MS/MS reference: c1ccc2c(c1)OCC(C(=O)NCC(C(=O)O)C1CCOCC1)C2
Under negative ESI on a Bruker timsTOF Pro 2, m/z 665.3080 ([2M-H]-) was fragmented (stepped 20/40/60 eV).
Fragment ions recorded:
[133.065, 5] C9H9O-
[172.098, 4] C8H14NO3-
[176.071, 12] C10H10NO2-
[332.150, 100] C18H22NO5-
CCS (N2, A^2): 251.6
